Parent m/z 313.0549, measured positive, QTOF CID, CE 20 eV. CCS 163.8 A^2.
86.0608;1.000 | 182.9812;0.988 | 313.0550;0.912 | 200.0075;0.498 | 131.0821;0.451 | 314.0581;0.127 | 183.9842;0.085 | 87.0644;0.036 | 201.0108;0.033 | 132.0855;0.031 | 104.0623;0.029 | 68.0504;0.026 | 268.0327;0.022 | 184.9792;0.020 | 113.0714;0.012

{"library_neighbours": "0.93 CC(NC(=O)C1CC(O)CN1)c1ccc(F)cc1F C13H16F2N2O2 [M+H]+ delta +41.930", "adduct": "[M+H]+", "formula": "C13H17BrN2O2", "precursor_ion": "C13H18BrN2O2+", "fragments": "200.0075 C8H11BrN+, 182.9812 C8H8Br+, 131.0821 C5H11N2O2+, 86.0608 C4H8NO+", "groups": "amide, alcohol, secondary amine, benzene ring, pyrrolidine, aryl bromide", "smiles": "CC(NC(=O)C1CC(O)CN1)c1ccccc1Br"}
